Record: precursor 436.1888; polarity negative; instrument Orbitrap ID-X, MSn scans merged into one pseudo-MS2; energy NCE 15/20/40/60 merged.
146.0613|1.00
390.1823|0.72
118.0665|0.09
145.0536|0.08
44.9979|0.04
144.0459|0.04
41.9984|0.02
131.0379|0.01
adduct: [M+HCOO]-
neutral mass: 391.1896
formula: C23H25N3O3
fragments: 390.1823 C23H24N3O3-; 146.0613 C9H8NO-; 118.0665 C8H8N-
smiles: Cc1ccc(C(=O)N2CCC(NC(=O)Cc3ccc4c(c3)NC(=O)C4)CC2)cc1
